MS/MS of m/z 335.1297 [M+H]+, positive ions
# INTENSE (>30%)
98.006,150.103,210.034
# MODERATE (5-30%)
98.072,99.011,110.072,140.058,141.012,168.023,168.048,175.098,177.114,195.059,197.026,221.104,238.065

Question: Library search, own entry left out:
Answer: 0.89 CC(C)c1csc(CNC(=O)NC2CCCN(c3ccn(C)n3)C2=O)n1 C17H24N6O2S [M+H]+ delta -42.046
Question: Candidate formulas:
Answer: C14H18N6O2S (+3.7 ppm), C21H19ClN2 (-3.7 ppm), C11H14N10O3 (-7.8 ppm); 70 CHNOPSFCl formulas within 10 ppm
Question: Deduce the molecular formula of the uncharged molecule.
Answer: C14H18N6O2S
Question: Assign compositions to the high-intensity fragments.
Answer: 238.065 C10H12N3O2S+, 221.104 C10H13N4O2+, 210.034 C8H8N3O2S+, 150.103 C8H12N3+, 98.006 C4H4NS+
Question: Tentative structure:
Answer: n1ccsc1CNC(=O)NC1CCCN(c2ccn(C)n2)C1=O
Question: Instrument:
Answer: Bruker timsTOF Pro 2
Question: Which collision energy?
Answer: 40 eV
Question: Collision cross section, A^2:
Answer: 167.1
